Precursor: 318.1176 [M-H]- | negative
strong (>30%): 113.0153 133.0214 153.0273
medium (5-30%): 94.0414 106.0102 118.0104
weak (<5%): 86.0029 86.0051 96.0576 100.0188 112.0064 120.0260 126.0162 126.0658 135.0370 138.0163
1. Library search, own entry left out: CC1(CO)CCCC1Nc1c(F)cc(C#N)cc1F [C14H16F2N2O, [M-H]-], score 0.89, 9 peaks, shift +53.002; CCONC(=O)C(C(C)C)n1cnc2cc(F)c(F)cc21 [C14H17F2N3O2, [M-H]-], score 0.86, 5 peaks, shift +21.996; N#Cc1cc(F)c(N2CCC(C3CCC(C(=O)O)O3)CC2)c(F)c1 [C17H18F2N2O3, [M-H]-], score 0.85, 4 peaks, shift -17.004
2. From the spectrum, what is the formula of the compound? C15H15F2N5O
3. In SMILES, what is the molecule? c1(F)cc(C#N)cc(F)c1NC1CCc2nc(COC)nn2C1
4. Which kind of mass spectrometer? Bruker timsTOF Pro 2
5. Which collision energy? 60 eV
6. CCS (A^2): 175.6
